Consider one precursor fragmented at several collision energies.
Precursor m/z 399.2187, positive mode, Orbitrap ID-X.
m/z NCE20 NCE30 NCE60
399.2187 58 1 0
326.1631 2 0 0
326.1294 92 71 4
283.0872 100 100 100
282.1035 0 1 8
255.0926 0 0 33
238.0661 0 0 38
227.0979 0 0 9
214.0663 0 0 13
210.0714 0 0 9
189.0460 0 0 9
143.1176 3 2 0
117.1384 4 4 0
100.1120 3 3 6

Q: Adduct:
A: [M+H]+
Q: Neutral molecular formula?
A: C22H27FN4O2
Q: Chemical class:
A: Indolines
Q: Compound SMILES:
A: CCN(CC)CCNC(=O)c1c(C)[nH]c(C=C2C(=O)Nc3ccc(F)cc32)c1C
Q: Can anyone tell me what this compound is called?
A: Sunitinib
